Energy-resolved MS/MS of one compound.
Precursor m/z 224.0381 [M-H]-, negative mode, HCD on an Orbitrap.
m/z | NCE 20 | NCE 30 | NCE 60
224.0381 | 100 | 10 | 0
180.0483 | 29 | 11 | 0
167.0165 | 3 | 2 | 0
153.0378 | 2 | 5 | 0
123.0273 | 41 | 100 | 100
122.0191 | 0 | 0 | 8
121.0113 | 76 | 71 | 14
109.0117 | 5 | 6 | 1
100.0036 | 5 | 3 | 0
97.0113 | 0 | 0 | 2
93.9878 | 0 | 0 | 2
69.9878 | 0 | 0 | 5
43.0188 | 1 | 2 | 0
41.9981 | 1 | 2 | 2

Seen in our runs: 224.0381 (C10H10NO3S-) tops the low-energy scan, 123.0273 (C7H7S-) tops the high-energy scan.
Fragments	180.0483 C9H10NOS-, 123.0273 C7H7S-, 121.0113 C7H5S-
Formula	C10H11NO3S
Smiles	O=C(O)CNC(=O)c1cc2c(s1)CCC2
